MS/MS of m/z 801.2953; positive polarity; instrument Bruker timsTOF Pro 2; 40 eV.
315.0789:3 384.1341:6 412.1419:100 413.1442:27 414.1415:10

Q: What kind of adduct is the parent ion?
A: [2M+Na]+
Q: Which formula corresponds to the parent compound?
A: C18H23N5O3S
